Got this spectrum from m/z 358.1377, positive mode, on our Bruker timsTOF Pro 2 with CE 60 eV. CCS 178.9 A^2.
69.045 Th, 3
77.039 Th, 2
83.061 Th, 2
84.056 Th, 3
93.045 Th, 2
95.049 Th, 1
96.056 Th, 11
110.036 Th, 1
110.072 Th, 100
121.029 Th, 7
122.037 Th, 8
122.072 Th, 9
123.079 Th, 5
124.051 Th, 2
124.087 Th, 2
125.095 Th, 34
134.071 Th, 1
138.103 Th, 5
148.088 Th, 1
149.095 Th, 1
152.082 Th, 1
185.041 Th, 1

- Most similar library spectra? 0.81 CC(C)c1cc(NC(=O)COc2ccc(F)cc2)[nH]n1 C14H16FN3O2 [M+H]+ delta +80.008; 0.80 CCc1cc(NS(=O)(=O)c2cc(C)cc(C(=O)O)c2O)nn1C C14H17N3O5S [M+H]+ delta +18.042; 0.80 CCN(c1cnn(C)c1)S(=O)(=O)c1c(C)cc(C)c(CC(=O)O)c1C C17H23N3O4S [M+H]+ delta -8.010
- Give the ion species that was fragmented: [M+H]+
- Which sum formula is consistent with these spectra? C16H18F3N3O3
- What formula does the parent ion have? C16H19F3N3O3+
- Are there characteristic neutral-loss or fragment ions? 77.039 = phenyl
- Elucidated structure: FC(F)(F)COc1ccccc1OCC(=O)Nc1cc(C(C)C)n[nH]1
